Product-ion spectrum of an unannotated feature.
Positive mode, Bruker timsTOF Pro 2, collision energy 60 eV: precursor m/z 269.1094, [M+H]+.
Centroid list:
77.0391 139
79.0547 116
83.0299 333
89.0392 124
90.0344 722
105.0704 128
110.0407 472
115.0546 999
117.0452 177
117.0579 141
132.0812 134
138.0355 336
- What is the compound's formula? C16H13FN2O
- Translate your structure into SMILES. N#Cc1c(F)cccc1NC1c2ccccc2CC1O
